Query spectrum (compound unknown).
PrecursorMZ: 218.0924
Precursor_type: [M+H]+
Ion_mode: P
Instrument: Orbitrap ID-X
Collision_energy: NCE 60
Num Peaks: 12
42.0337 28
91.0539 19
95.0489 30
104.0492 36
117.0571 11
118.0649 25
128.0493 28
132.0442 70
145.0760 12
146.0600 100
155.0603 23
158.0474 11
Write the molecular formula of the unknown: C11H11N3O2. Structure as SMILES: Cn1cc(Nc2ccccc2)c(C(=O)O)n1. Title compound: 1-methyl-4-(phenylamino)-1H-pyrazole-3-carboxylic acid.
